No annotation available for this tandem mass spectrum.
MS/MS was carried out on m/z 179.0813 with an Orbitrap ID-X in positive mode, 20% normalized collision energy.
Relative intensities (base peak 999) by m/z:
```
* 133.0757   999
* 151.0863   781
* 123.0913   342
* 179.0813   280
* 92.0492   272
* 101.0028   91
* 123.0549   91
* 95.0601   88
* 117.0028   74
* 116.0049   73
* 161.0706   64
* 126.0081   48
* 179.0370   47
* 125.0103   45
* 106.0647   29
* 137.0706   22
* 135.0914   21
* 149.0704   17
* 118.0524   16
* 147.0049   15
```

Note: [M+H-H2O]+ assumed; M = 179.0813 + 17.0033 = 196.0846 Da.
Candidates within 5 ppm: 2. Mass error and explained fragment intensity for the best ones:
C9H12N2O3 -1.0 ppm, 89%
Most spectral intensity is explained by C9H12N2O3; it sits at -1.0 ppm with RDBE 5.
Interpreting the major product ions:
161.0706 C9H9N2O+, loss of water (H2O)
151.0863 C8H11N2O+, loss of carbon monoxide (CO)
133.0757 C8H9N2+, loss of formic acid (or H2O + CO) (CH2O2)
123.0913 C7H11N2+, loss of C2O2
123.0549 C6H7N2O+, loss of C3H4O
95.0601 C5H7N2+, loss of C4H4O2
92.0492 C6H6N+, loss of C3H5NO2
Fragment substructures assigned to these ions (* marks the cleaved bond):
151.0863 *c1cn(C)nc1C1CCOC1
Spectrum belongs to 1-methyl-3-(oxolan-3-yl)-1H-pyrazole-4-carboxylic acid (C9H12N2O3); structure given as Cn1cc(C(=O)O)c(C2CCOC2)n1.
